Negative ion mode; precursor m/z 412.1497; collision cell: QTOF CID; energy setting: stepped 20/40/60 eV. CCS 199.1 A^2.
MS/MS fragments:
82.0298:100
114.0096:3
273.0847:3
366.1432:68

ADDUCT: [M+HCOO]-
NEUTRAL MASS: 367.1508
CANDIDATE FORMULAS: C18H20F3N3O2 (+2.0 ppm), C16H17N9O2 (+2.7 ppm), C15H21N5O6 (+6.3 ppm); 78 CHNOPSFCl formulas within 10 ppm
FORMULA: C18H20F3N3O2
SMILES: Cc1cc(CNC(=O)N2CCC(c3ccc(C(F)(F)F)cc3)CC2)no1
